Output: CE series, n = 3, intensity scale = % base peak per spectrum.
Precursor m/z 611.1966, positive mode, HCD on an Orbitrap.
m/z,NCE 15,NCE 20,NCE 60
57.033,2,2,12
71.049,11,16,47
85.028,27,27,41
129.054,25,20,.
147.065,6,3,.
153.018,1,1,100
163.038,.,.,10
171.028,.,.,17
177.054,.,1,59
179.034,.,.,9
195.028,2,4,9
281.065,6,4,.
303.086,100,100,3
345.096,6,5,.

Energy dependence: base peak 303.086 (C16H15O6+) at low CE -> 153.018 (C7H5O4+) at high CE.
Adduct: [M+H]+
Fragments: 303.086 C16H15O6+; 177.054 C10H9O3+; 171.028 C7H7O5+; 153.018 C7H5O4+; 129.054 C6H9O3+; 85.028 C4H5O2+; 71.049 C4H7O+; 57.033 C3H5O+
Formula: C28H34O15
Class: Phenylpropanoids and polyketides > Flavonoids > Flavonoid glycosides
Smiles: COc1ccc(C2CC(=O)c3c(O)cc(OC4OC(COC5OC(C)C(O)C(O)C5O)C(O)C(O)C4O)cc3O2)cc1O
Name: hesperidin
